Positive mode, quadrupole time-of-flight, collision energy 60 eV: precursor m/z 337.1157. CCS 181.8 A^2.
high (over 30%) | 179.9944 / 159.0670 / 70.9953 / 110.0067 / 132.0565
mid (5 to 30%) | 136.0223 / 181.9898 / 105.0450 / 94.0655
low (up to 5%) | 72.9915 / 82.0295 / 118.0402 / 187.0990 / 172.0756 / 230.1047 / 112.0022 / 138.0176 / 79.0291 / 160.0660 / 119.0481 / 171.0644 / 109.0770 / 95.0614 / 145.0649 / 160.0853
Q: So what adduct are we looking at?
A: [M+H]+
Q: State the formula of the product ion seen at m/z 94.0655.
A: C6H8N+
Q: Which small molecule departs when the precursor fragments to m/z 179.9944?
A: C7H15N3O
Q: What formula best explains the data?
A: C15H20N4OS2
Q: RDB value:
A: 8
Q: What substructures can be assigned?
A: amide, secondary amine, tertiary amine, piperidine, thiophene, thiazole
Q: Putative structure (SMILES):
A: NC(=O)CN1CCC(NCc2cnc(-c3cccs3)s2)CC1
